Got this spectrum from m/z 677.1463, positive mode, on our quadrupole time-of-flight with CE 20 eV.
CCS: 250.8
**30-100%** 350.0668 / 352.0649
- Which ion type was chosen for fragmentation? [2M+Na]+
- Suggest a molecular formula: C17H14ClN3O2
- Assign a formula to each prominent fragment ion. 350.0668 C17H14ClN3NaO2+
